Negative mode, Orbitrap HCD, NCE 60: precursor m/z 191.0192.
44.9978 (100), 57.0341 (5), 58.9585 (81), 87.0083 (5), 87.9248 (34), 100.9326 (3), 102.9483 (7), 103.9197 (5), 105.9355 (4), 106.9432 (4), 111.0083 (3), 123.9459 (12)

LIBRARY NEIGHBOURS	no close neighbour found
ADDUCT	[M-H]-
FORMULA	C6H8O7
PRECURSOR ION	C6H7O7-
